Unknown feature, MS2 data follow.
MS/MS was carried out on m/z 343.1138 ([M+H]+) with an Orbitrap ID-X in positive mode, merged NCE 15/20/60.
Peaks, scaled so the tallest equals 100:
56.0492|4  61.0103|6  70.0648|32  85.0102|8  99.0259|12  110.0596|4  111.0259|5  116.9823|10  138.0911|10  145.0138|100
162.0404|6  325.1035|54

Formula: C15H22N2O3S2
Smiles: CCOc1ccccc1NC(=O)NCC1(O)CSCCSC1
